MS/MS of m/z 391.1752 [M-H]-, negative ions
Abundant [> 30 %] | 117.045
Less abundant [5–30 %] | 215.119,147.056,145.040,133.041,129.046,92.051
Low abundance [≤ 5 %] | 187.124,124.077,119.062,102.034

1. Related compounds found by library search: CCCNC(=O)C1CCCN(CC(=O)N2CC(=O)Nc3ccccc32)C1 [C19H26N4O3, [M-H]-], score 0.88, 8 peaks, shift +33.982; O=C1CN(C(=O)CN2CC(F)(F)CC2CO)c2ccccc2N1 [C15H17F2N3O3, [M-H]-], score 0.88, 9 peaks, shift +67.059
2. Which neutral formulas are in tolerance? C15H26F2N6O2S (+4.8 ppm), C22H24N4O3 (-6.0 ppm), C14H26ClFN8O2 (-6.8 ppm), C15H30F2O9 (-8.4 ppm); 96 CHNOPSFCl formulas within 10 ppm
3. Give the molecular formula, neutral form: C22H24N4O3
4. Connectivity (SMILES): O=C1CN(C(=O)CN2CCCC(C(=O)Nc3ccccc3)C2)c2ccccc2N1
5. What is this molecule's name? 1-[2-oxo-2-(3-oxo-1,2,3,4-tetrahydroquinoxalin-1-yl)ethyl]-N-phenylpiperidine-3-carboxamide
6. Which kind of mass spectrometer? Bruker timsTOF Pro 2
7. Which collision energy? 60 eV
8. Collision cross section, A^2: 199.3
